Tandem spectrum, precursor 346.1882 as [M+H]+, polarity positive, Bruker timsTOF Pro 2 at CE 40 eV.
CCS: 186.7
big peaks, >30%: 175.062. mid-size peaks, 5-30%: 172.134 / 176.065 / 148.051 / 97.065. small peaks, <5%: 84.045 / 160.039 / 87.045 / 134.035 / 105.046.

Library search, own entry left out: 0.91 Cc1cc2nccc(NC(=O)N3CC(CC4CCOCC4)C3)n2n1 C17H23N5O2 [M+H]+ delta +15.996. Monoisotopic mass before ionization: 345.1801. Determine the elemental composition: C17H23N5O3. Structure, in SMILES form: Cc1cc2nccc(NC(=O)N3CC(C)OC4(CCOCC4)C3)n2n1.
